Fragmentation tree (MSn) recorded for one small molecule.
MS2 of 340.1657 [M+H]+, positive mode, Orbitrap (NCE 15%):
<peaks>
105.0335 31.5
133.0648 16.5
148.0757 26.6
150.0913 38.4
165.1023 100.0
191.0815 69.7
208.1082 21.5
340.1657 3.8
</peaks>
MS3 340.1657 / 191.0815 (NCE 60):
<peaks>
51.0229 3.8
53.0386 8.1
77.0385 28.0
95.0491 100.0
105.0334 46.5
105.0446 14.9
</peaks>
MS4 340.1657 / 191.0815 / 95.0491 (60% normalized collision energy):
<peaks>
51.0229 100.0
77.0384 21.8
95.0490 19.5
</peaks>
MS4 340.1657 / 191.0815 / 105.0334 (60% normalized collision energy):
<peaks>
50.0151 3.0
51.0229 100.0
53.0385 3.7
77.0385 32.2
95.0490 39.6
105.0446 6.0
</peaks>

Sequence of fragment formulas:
C19H22N3O3+, minus C9H11NO gives C10H11N2O2+, minus C3H6N2O gives C7H5O+
1. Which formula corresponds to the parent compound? C19H21N3O3
2. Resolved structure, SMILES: O=C(NCCNC(=O)c1ccccc1)NC1c2ccccc2CC1O
